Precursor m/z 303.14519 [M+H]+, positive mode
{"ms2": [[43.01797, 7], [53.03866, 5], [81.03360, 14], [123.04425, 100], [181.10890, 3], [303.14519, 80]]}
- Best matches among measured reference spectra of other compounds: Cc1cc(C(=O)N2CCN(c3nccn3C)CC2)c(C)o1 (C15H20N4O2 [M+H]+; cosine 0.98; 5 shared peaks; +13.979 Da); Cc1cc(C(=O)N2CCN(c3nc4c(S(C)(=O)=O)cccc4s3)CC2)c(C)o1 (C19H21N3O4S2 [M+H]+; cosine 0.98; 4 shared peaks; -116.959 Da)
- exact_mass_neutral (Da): 302.1379
- Formulas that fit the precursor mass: C15H18N4O3 (+0.1 ppm), C14H26Cl2F2 (-0.2 ppm), C13H20F2N4S (+0.8 ppm), C7H20ClFN8O2 (-0.9 ppm), C11H22F3N2O2P (+2.7 ppm); 16 CHNOPSFCl formulas within 5 ppm
- Deduce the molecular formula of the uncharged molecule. C15H18N4O3
- Which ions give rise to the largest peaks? 181.10890 C8H13N4O+; 123.04425 C7H7O2+; 81.03360 C5H5O+; 53.03866 C4H5+; 43.01797 C2H3O+
- Substructure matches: amide, lactam, furan, pyrazole
- Enter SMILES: Cc1cc(C(=O)Nc2nn(C)c3c2CC(C)C(=O)N3)c(C)o1
- Which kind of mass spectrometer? Orbitrap ID-X
- Which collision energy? merged NCE 20/45/60
